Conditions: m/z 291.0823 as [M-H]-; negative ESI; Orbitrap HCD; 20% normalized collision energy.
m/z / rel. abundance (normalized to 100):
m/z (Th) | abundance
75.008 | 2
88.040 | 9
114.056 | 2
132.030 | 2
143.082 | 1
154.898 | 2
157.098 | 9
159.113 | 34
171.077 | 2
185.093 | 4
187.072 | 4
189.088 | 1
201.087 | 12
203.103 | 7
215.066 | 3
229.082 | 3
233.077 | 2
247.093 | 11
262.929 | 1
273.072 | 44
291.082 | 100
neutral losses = H2O (water) to 273.072; CO2 (carbon dioxide) to 247.093
formula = C10H16N2O8
groups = carboxylic acid; tertiary amine
name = EDTA
smiles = O=C(O)CN(CCN(CC(=O)O)CC(=O)O)CC(=O)O
reported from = Perilla frutescens, Microcystis aeruginosa
